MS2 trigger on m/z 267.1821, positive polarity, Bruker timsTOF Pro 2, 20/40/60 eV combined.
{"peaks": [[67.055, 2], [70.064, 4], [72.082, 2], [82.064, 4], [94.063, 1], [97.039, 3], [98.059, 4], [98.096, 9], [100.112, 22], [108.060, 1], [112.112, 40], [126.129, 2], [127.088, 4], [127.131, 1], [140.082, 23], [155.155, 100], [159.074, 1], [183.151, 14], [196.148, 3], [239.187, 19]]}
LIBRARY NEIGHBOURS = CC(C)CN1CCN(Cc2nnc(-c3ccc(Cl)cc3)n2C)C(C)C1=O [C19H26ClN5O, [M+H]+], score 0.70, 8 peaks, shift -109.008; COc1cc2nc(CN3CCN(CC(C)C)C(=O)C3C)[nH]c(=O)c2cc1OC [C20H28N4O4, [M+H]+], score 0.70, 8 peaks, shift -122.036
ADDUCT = [M+H]+
CANDIDATE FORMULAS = C13H22N4O2 (+2.1 ppm), C12H27ClN2O2 (-4.8 ppm), C12H26O6 (+7.1 ppm); 6 CHNOPSFCl formulas within 10 ppm
FORMULA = C13H22N4O2
FRAGMENTS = 155.155 C9H19N2+; 140.082 C6H10N3O+; 112.112 C7H14N+
SMILES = Cc1nnc(CN2CCCNC(=O)C2CC(C)C)o1
